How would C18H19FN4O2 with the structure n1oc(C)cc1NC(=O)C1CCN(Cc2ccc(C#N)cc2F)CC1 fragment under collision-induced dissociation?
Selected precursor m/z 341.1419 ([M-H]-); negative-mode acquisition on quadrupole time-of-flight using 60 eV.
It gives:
- 96.0328 (100) C4H4N2O-,
- 97.0402 (20) C4H5N2O-,
- 100.0193 (17) C7H2N-,
- 134.0382 (6),
- 150.0661 (42) C7H8N3O-,
- 164.0821 (43) C8H10N3O-,
- 164.0860 (11),
- 285.1126 (6)
Collision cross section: 191.0
